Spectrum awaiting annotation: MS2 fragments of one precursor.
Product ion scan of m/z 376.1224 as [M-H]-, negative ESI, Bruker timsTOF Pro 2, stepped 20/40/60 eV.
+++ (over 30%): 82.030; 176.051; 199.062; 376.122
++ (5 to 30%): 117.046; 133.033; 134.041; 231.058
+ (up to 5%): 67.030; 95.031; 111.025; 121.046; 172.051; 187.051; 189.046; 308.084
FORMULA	C20H16FN5O2
SMILES	c1ccnc(-n2cccn2)c1CNC(=O)c1c(-c2ccc(F)cc2)noc1C
